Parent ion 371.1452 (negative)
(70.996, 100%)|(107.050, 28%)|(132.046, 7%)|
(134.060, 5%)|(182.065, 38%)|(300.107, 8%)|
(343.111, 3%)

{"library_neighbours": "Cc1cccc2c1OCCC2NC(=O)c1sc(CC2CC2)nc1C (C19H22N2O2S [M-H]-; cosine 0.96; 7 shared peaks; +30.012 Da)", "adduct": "[M-H]-", "neutral_mass": "372.1508", "candidate_formulas": "C20H24N2O3S (+4.6 ppm), C12H20N8O6 (+5.1 ppm), C19H23F3O4 (-6.4 ppm); 94 CHNOPSFCl formulas within 10 ppm", "formula": "C20H24N2O3S", "smiles": "Cc1cccc2c1OCCC2NC(=O)c1sc(C2CCCOC2)nc1C", "instrument": "Bruker timsTOF Pro 2", "collision_energy": "40 eV", "ccs": "201.2"}
